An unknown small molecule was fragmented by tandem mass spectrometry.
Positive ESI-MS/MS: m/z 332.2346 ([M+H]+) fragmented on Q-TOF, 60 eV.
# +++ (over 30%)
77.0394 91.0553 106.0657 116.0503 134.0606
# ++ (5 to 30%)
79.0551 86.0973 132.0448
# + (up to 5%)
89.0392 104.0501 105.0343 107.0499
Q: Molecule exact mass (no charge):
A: 331.2260
Q: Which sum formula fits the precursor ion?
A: C19H30N3O2+
Q: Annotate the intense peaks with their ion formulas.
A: 134.0606 C8H8NO+, 132.0448 C8H6NO+, 116.0503 C8H6N+, 106.0657 C7H8N+, 91.0553 C7H7+, 86.0973 C5H12N+, 79.0551 C6H7+, 77.0394 C6H5+
Q: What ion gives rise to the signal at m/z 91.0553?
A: C7H7+
Q: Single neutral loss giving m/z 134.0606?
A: C11H22N2O
Q: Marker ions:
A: 105.0343 = benzoyl, 77.0394 = phenyl
Q: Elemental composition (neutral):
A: C19H29N3O2
Q: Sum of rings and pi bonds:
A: 7
Q: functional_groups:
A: amide, tertiary amine, aniline nitrogen, benzene ring, piperidine
Q: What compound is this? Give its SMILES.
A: N(CC1(N2CCCCC2)CCOCC1)C(=O)c1ccccc1NC
